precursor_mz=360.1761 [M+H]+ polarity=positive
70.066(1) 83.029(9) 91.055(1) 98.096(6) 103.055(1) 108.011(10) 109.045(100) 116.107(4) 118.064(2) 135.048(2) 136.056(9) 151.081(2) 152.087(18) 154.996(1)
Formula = C16H26FN3O3S
Smiles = c1c(F)cccc1C(CNS(=O)(=O)N1CC(C)OC(C)C1)N(C)C
Instrument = Bruker timsTOF Pro 2
Collision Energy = 60 eV
Ccs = 184.8
